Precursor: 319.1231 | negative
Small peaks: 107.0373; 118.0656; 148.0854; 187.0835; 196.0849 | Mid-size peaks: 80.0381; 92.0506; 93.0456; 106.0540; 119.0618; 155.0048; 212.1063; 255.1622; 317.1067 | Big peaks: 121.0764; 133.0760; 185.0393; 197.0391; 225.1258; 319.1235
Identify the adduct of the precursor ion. [M-H]-. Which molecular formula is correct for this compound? C15H20N4O2S. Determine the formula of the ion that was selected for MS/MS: C15H19N4O2S-. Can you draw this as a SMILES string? CNS(=O)(=O)c1ccc(N2CCCC(c3ccn[nH]3)C2)cc1. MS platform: Bruker timsTOF Pro 2. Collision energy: 40 eV. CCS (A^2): 168.8.
